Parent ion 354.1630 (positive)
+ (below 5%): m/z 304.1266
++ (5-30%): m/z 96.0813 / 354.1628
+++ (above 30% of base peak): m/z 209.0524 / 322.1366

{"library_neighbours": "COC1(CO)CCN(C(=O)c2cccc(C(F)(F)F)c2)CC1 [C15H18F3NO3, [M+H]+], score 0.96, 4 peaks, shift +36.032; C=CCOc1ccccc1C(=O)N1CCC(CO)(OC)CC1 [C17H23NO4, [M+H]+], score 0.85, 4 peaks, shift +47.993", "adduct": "[M+H]+", "neutral_mass": "353.1551", "candidate_formulas": "C17H21F2N3O3 (+1.8 ppm), C10H24N7O5P (-5.5 ppm), C12H24FN5O4S (+6.9 ppm); 54 CHNOPSFCl formulas within 10 ppm", "formula": "C17H21F2N3O3", "fragments": "322.1366 C16H18F2N3O2+; 209.0524 C10H7F2N2O+; 96.0813 C6H10N+", "neutral_losses": "CH4O (methanol) to 322.1366", "smiles": "COC1(CO)CCCN(C(=O)c2ccc3c(c2)nc(C(F)F)n3C)C1", "instrument": "Bruker timsTOF Pro 2", "collision_energy": "20 eV", "ccs": "183.2"}
